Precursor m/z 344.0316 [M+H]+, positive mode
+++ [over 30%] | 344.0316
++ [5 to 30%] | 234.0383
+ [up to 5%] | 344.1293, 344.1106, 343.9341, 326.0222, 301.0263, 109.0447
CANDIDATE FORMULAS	C16H10FN3OS2 (-1.8 ppm), C9H7F2N9S2 (+2.7 ppm), C17H11FNO2PS (+3.2 ppm); 56 CHNOPSFCl formulas within 5 ppm
FORMULA	C16H10FN3OS2
SMILES	s1c(C)c(-c2ccc(F)cc2)c2c(=O)[nH]c(-c3nccs3)nc12
INSTRUMENT	Orbitrap ID-X
COLLISION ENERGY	NCE 30%
